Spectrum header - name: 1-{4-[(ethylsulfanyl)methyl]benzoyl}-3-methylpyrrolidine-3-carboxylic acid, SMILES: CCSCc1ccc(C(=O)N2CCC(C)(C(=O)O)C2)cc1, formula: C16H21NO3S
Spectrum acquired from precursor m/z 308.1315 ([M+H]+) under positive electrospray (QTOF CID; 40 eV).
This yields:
89.0390 [9], 90.0470 [22], 118.0417 [99], 122.0187 [2], 123.0265 [3], 150.0140 [6], 151.0217 [7], 151.0581 [14], 179.0531 [100], 201.1158 [3]
